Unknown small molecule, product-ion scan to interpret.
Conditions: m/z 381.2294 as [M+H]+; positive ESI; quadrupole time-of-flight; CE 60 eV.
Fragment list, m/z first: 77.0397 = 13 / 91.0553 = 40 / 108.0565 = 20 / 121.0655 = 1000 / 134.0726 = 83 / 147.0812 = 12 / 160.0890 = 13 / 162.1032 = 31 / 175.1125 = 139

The [M+H]+ assignment implies a neutral mass of 381.2294 - 1.0073 = 380.2221 Da.
Mass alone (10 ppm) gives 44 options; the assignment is C22H28N4O2, error +2.4 ppm, RDBE 11.
Identify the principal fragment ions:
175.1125 C12H15O+, loss of C10H14N4O
162.1032 C9H12N3+, loss of C13H17NO2
134.0726 C7H8N3+, loss of C15H21NO2
121.0655 C8H9O+, loss of C14H20N4O
91.0553 C7H7+, loss of C15H22N4O2
Hence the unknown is COc1ccc(C2(C(=O)NC3CCCN(c4ncccn4)C3)CCCC2)cc1, corresponding to C22H28N4O2.
